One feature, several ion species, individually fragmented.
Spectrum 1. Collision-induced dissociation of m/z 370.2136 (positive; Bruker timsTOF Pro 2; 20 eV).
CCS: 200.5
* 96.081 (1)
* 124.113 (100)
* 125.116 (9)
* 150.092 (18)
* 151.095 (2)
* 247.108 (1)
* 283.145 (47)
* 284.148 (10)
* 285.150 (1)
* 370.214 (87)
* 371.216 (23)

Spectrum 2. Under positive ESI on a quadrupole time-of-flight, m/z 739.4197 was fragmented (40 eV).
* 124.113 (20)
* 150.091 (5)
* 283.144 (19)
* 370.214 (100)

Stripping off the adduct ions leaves 369.2063 from 370.2136 as [M+H]+, 369.2062 from 739.4197 as [2M+H]+.
Candidate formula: C21H27N3O3
Which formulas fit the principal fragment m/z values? from the [M+H]+ precursor, 283.145 C17H19N2O2+; 150.092 C9H12NO+; 124.113 C8H14N+
Propose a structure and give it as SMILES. CCn1c(C)cc(C(=O)Nc2cccc(C(=O)N3CCOCC3)c2C)c1C
